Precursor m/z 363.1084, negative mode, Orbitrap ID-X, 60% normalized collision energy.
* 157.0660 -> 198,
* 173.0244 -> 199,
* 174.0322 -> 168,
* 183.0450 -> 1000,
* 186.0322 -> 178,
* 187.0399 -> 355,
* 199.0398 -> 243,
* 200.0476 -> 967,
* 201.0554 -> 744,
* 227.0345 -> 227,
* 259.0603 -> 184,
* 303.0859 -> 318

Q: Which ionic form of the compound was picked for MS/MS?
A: [M-H]-
Q: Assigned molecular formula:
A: C18H20O8
Q: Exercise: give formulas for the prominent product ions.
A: 303.0859 C16H15O6-, 227.0345 C13H7O4-, 201.0554 C12H9O3-, 200.0476 C12H8O3-, 199.0398 C12H7O3-, 187.0399 C11H7O3-, 183.0450 C12H7O2-, 173.0244 C10H5O3-
Q: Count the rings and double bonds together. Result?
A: 9
Q: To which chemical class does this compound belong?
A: Indanones
Q: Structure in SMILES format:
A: O=C1c2c(O)cccc2C(O)(C(=O)OC)C12CC(CC(=O)OC)OC2C
